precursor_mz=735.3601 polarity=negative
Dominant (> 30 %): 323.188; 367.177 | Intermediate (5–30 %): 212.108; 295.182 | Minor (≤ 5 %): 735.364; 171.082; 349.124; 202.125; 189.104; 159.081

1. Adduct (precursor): [2M-H]-
2. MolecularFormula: C20H24N4O3
3. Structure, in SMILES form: Cc1ccc(C2CC2C(=O)N2CCCC(n3cc(C(=O)O)nn3)C2)cc1C
4. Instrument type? Bruker timsTOF Pro 2
5. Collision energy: 20/40/60 eV combined
6. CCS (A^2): 267.4
